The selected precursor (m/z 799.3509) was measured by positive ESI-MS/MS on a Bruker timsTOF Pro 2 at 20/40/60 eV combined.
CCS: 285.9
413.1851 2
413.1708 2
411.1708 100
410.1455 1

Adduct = [2M+Na]+
Formula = C21H28N2O3S
